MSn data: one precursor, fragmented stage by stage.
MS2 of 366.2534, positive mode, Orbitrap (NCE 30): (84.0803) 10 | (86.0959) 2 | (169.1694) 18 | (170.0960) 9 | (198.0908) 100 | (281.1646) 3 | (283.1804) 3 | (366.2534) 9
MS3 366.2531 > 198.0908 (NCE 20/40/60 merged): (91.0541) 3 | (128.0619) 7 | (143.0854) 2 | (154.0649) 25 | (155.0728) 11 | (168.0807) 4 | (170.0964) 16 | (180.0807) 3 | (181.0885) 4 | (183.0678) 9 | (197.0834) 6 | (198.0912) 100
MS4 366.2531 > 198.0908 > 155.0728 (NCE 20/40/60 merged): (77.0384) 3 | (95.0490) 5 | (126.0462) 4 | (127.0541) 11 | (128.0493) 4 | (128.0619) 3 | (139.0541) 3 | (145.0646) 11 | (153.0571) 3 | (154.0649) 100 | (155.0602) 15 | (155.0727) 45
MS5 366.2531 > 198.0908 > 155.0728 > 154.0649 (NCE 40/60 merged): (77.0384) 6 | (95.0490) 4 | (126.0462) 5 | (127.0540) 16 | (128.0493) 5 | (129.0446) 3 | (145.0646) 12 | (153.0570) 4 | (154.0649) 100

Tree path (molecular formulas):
C23H32N3O+ -(C10H20N2)-> C13H12NO+ -(C2H3O)-> C11H9N+ -(H)-> C11H8N+
{"adduct": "[M+H]+", "formula": "C23H31N3O", "smiles": "C1(N2CCCCC2)CCN(C(=O)Cc2cccn2-c2ccc(C)cc2)CC1", "name": "1-{[1,4'-BIPIPERIDIN]-1'-YL}-2-[1-(4-METHYLPHENYL)-1H-PYRROL-2-YL]ETHAN-1-ONE"}
